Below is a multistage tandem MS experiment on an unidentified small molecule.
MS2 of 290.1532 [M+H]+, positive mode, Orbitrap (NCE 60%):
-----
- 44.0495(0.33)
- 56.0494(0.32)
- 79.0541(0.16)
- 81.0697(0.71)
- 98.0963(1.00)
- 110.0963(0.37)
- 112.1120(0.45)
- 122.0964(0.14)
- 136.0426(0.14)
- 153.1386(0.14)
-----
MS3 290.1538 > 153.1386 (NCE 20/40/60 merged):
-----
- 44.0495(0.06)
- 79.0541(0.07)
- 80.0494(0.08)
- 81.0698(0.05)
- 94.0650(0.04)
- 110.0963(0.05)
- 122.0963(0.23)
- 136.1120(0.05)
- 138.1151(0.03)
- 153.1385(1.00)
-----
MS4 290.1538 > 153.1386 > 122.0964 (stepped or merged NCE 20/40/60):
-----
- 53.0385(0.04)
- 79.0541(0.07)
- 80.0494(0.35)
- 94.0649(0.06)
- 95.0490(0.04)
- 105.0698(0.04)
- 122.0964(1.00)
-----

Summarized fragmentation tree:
C12H24N3O3S+ -(C3H7NO3S)-> C9H17N2+ -(CH5N)-> C8H12N+
What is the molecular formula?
C12H23N3O3S
Resolved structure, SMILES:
CCS(=O)(=O)NCCN1CC(=O)NC2CCCCC21
